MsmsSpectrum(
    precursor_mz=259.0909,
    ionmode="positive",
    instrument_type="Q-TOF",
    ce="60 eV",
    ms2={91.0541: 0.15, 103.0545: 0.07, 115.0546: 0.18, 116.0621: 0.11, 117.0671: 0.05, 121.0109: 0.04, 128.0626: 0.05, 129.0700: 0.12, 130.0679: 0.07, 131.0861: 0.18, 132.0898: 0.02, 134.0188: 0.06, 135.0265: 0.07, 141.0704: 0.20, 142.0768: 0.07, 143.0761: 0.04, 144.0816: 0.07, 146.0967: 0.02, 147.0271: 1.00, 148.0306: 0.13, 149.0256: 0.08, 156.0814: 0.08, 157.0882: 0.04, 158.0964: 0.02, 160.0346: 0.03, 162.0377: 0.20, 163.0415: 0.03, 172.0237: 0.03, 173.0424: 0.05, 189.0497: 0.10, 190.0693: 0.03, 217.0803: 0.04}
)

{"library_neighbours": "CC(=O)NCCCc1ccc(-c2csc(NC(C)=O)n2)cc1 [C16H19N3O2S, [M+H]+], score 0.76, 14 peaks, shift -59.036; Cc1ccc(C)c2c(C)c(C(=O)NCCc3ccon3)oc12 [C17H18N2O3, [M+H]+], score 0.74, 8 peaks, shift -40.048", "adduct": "[M+H]+", "neutral_mass": "258.0827", "formula": "C14H14N2OS", "diagnostic_ions": "91.0541 = benzyl/tropylium", "rdbe": "9", "smiles": "CC(=O)Nc1nc(-c2ccc3c(c2)CCC3)cs1", "name": "N-[4-(2,3-dihydro-1H-inden-5-yl)-1,3-thiazol-2-yl]acetamide"}
